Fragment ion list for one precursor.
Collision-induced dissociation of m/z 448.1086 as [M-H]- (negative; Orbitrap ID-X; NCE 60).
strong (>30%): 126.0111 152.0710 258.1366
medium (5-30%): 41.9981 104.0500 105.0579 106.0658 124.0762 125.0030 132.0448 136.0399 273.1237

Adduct [M-H]- -> M = 448.1086 + 1.0073 = 449.1159 Da
formula_candidates=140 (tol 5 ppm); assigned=C21H24ClN3O4S; error=-3.8 ppm; rdbe=11
With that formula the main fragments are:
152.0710 C8H10NO2-, loss of C13H13ClN2O2S
136.0399 C7H6NO2-, loss of C14H17ClN2O2S
132.0448 C8H6NO-, loss of C13H17ClN2O3S
126.0111 C6H5ClN-, loss of C15H18N2O4S
124.0762 C7H10NO-, loss of C14H13ClN2O3S
105.0579 C7H7N-, loss of C14H16ClN2O4S
41.9981 CNO-, loss of C20H23ClN2O3S; cyanate
The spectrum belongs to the C21H24ClN3O4S compound CCC1CC(C(=O)Nc2ccc(C)c(S(=O)(=O)Nc3ccc(Cl)cc3)c2)CC(=O)N1.
